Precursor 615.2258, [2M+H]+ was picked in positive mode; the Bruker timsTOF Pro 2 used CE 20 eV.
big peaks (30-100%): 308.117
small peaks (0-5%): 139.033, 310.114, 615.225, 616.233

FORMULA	C15H18ClN3O2
RDBE	8
SMILES	N12CCN(Cc3ccc(Cl)cc3C)CC1CNC(=O)C2=O
NAME	8-[(4-chloro-2-methylphenyl)methyl]-octahydro-1H-[1,4]diazino[1,2-a]pyrazine-3,4-dione
